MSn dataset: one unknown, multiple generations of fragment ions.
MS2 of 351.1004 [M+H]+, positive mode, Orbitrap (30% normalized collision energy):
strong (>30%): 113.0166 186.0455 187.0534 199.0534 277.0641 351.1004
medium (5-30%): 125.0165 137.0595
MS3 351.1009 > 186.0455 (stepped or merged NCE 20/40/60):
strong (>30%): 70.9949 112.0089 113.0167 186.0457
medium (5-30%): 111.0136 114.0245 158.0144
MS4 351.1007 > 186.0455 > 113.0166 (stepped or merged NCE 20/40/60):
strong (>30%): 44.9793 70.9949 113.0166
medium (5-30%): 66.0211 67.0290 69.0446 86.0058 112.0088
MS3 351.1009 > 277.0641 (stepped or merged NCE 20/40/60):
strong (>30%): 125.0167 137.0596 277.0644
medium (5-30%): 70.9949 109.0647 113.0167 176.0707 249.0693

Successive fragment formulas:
C16H19N2O5S+ -(C9H9O3)-> C7H10N2O2S+ -(C3H5O2)-> C4H5N2S+
C16H19N2O5S+ -(C3H6O2)-> C13H13N2O3S+
Formula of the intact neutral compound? C16H18N2O5S. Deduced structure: CCOC(=O)Cc1csc(NC(=O)COc2ccc(OC)cc2)n1.
